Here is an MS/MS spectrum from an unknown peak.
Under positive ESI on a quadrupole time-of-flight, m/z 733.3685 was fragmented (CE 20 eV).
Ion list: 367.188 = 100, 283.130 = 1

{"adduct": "[2M+H]+", "formula": "C19H22N6O2", "rdbe": "12", "groups": "amide, benzene ring, pyrimidine", "name": "7-methyl-N-{[3-(2-methylbutanamido)phenyl]methyl}-[1,2,4]triazolo[1,5-a]pyrimidine-2-carboxamide", "smiles": "CCC(C)C(=O)Nc1cccc(CNC(=O)c2nc3nccc(C)n3n2)c1"}
